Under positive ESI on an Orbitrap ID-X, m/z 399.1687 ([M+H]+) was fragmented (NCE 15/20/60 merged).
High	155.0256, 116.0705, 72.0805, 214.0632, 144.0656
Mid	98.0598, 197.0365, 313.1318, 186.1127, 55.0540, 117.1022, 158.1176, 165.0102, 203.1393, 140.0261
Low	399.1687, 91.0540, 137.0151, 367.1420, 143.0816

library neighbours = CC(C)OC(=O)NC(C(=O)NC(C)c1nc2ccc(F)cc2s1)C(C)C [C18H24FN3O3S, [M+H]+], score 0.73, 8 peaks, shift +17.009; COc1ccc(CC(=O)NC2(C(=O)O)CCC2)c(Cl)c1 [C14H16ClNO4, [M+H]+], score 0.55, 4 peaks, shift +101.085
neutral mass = 398.1608
candidate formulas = C11H27N8O4PS (+0.2 ppm), C25H25ClF2 (+0.3 ppm), C19H27ClN2O5 (+1.4 ppm), C11H25F3N4O8 (-2.6 ppm), C21H18N8O (+2.7 ppm); 59 CHNOPSFCl formulas within 5 ppm
formula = C19H27ClN2O5
precursor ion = C19H28ClN2O5+
class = Organic acids and derivatives > Peptidomimetics > Hybrid peptides
groups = ester; amide; methoxy; carbamate; benzene ring; aryl chloride
smiles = COC(=O)CC(NC(=O)C(NC(=O)OC(C)C)C(C)C)c1ccc(Cl)cc1
name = (S,S)-Valifenalate
